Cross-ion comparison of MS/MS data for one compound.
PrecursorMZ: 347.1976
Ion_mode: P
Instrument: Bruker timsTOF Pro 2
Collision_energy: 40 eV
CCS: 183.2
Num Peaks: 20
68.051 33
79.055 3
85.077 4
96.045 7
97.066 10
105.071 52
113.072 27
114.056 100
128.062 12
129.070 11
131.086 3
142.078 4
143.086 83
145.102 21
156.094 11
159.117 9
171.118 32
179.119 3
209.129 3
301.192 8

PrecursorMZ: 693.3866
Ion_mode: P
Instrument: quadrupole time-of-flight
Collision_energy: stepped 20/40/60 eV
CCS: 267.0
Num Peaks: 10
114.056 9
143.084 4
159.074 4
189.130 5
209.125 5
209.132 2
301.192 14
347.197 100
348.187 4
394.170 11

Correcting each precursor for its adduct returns 346.1903 from 347.1976 as [M+H]+, 346.1897 from 693.3866 as [2M+H]+.
Which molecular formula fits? C19H26N2O4. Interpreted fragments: from the [2M+H]+ precursor, 347.197 C19H27N2O4+; 301.192 C18H25N2O2+; 143.084 C11H11+; 114.056 C5H8NO2+. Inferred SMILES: c1(C)ccccc1C1(CNC(=O)C2CCC(C(=O)O)N2)CCOCC1.
